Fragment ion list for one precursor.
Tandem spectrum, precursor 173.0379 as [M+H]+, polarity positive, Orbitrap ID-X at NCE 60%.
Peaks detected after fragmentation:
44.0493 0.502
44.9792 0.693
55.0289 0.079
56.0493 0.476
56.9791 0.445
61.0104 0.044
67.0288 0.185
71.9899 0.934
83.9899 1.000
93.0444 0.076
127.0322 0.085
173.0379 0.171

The [M+H]+ assignment implies a neutral mass of 173.0379 - 1.0073 = 172.0306 Da.
The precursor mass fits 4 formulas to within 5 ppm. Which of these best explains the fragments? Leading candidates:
C6H8N2O2S -0.1 ppm, 100%
C4H2F2N6 -1.6 ppm, 6%
C5H10ClFO3 +2.2 ppm, 2%
C4H10FO4P +3.2 ppm, 2%
Result: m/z 83.9899 explained (C3H2NS+, C6H8N2O2S); not explained (C4H2F2N6).
Of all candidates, C6H8N2O2S explains the product ions best (-0.1 ppm, RDBE 4).
Major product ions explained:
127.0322 C5H7N2S+, loss of formic acid (or H2O + CO) (CH2O2)
83.9899 C3H2NS+, loss of C3H7NO2
44.0493 C2H6N+, loss of C4H3NO2S
Pieces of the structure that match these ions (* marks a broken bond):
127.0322 *c1csc(NCC)n1
83.9899 *c1csc(*)n1
Final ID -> CCNc1nc(C(=O)O)cs1 | C6H8N2O2S
